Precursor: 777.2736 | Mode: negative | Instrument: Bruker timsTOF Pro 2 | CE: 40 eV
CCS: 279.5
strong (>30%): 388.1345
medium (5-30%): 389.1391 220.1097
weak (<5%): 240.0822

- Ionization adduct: [2M-H]-
- Exact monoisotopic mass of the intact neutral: 389.1409
- Which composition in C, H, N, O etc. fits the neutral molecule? C19H23N3O4S
- Count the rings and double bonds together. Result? 10
- Which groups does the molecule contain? carboxylic acid; sulfonamide; benzene ring; pyridine; piperidine
- Proposed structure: Cc1ccccc1CS(=O)(=O)NC1CCN(c2ccc(C(=O)O)cn2)CC1
